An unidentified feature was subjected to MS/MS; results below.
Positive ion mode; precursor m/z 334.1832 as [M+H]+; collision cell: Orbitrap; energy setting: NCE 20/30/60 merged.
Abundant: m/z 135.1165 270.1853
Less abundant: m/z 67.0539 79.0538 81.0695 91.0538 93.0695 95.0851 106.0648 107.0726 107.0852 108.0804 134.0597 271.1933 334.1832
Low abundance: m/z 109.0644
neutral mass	333.1763
precursor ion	C19H28NO2S+
fragments	270.1853 C18H24NO+, 135.1165 C10H15+, 108.0804 C7H10N+, 106.0648 C7H8N+, 93.0695 C7H9+, 81.0695 C6H9+, 79.0538 C6H7+, 67.0539 C5H7+
diagnostic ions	91.0538 = benzyl/tropylium
formula	C19H27NO2S
rdbe	7
groups	amide, benzene ring
smiles	C[S+]([O-])Cc1cccc(NC(=O)C2CCC3CCCCC3C2)c1
name	N-[3-(methanesulfinylmethyl)phenyl]-decahydronaphthalene-2-carboxamide
